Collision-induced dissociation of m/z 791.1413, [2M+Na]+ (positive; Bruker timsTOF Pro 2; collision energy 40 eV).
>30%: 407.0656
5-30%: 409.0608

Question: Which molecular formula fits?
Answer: C17H15F3N2O3S
Question: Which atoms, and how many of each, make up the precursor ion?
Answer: C34H30F6N4NaO6S2+
